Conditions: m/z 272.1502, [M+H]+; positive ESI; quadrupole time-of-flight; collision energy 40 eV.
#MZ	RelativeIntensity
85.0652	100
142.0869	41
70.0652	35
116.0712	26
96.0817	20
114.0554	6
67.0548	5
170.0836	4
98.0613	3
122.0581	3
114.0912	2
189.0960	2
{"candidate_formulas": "C10H22FNO6 (-0.7 ppm), C9H17F4N5 (+3.4 ppm), C13H21NO5 (+3.5 ppm), C11H18FN5O2 (-5.6 ppm), C8H22ClN5O3 (+6.7 ppm); 14 CHNOPSFCl formulas within 10 ppm", "formula": "C13H21NO5", "rdbe": "4", "groups": "carboxylic acid, amide, pyrrolidine", "smiles": "CC(OCC1CCCO1)C(=O)N1CCCC1C(=O)O"}
